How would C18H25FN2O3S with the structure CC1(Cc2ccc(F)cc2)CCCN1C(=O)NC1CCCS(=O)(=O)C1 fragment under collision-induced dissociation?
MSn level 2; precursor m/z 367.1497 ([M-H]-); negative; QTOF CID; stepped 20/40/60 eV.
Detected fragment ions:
ProductMz	63.9632	77.9780	78.9865	93.0019	131.0170	148.0437	235.1260	367.1513
relative abundance	4	3	10	12	35	11	100	68
